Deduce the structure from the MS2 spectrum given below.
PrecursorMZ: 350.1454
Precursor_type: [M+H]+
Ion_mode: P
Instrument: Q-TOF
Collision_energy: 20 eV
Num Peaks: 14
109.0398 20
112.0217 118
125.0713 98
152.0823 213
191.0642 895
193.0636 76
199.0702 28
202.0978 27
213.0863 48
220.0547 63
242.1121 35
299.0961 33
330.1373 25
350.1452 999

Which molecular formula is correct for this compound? C16H20FN5OS
Connectivity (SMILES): C1(F)CC(CN(C)C(=O)c2ccnnc2)N(Cc2csc(C)n2)C1
